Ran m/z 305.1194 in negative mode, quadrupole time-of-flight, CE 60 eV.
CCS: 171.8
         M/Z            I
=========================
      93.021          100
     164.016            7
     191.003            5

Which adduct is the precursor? [M-H]-
Which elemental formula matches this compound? C13H18N6OS
Main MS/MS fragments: 191.003 C7H3N4OS-; 164.016 C8H6NOS-
Give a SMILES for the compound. CC1CN(C(=O)Cc2csc(-c3nnc[nH]3)n2)CC(C)N1
